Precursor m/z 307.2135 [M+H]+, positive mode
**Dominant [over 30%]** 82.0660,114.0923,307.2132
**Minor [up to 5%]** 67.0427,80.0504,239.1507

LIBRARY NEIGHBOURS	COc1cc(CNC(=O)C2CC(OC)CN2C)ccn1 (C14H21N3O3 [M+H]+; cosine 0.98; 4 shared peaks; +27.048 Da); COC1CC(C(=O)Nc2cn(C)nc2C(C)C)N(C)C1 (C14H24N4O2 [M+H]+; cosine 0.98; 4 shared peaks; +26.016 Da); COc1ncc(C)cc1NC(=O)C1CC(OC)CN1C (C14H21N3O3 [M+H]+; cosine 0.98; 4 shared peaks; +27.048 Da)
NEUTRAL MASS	306.2056
FORMULA	C16H26N4O2
SMILES	C1CCCC1n1ncc(NC(=O)C2CC(OC)CN2C)c1C
INSTRUMENT	Bruker timsTOF Pro 2
COLLISION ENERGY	20/40/60 eV combined
CCS	177.4
